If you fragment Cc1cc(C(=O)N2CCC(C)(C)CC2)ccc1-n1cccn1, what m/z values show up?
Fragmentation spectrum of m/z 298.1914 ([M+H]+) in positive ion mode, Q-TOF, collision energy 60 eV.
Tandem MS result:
> 30 % | 89.0389 [C7H5+] / 103.0546 [C8H7+] / 130.0656 [C9H8N+] / 156.0685 [C10H8N2+] / 157.0761 [C10H9N2+]
5–30 % | 77.0392 [C6H5+] / 98.0967 [C6H12N+] / 104.0513 [C7H6N+] / 117.0574 [C8H7N+] / 118.0544 / 128.0500 [C9H6N+] / 128.0623 / 129.0575 [C9H7N+] / 142.0533 [C9H6N2+] / 155.0612 [C10H7N2+] / 185.0718 [C11H9N2O+]
CCS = 178.1
